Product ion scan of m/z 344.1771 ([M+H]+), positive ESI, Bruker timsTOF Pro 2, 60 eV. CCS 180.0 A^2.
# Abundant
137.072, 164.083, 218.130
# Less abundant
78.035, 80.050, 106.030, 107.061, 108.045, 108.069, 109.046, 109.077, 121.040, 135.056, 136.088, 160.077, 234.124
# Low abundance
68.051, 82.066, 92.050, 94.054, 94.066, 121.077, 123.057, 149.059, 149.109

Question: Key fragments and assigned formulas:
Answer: 234.124 C12H16N3O2+, 109.046 C7H6F+, 68.051 C4H6N+
Question: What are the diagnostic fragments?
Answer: 109.046 = fluorobenzyl
Question: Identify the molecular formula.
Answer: C19H22FN3O2
Question: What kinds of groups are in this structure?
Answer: amide, alcohol, aniline nitrogen, benzene ring, pyridine, pyrrolidine, aryl fluoride
Question: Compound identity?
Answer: {3-[(4-fluorophenyl)methyl]-1-[6-(methylamino)pyridine-3-carbonyl]pyrrolidin-3-yl}methanol
Question: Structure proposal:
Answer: CNc1ccc(C(=O)N2CCC(CO)(Cc3ccc(F)cc3)C2)cn1
